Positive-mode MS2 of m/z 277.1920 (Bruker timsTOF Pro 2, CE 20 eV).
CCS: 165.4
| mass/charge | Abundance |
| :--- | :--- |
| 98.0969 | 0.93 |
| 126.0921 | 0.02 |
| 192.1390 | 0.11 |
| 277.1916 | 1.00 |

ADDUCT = [M+H]+
FORMULA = C16H24N2O2
SMILES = CCN(CC(=O)NCCc1cccc(OC)c1)C1CC1
